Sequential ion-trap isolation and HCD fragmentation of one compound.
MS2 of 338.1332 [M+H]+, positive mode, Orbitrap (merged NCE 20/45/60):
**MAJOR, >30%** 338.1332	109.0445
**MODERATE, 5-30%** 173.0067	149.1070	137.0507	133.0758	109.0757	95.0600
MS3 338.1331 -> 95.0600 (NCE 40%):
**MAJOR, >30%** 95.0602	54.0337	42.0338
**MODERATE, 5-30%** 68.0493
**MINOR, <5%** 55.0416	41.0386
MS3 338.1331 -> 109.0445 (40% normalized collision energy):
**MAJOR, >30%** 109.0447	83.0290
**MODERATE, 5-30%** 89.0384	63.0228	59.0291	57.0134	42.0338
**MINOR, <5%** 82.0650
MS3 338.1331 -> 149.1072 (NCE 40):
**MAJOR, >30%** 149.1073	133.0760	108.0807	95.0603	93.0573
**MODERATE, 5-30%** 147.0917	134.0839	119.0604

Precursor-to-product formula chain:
C16H21FN3O2S+ -(C11H14FNO2S)-> C5H7N2+
C16H21FN3O2S+ -(C9H15N3O2S)-> C7H6F+
C16H21FN3O2S+ -(C7H8FNO2S)-> C9H13N2+
- Which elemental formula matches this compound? C16H20FN3O2S
- Structure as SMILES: Cc1cc(F)ccc1S(=O)(=O)N1CCCC(c2cnn(C)c2)C1
